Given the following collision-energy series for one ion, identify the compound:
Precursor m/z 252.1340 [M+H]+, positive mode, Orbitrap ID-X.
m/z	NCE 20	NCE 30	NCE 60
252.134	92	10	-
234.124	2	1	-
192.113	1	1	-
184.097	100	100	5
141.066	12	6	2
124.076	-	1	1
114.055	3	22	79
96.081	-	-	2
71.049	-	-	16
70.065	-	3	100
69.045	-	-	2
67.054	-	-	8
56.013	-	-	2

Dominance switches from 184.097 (C9H14NO3+) to 70.065 (C4H8N+) across the collision energy range.
What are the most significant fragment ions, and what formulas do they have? 184.097 C9H14NO3+; 114.055 C5H8NO2+; 71.049 C4H7O+; 70.065 C4H8N+. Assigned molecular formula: C12H17N3O3. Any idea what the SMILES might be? O=C(O)CC1CCCN1C(=O)CCn1ccnc1.
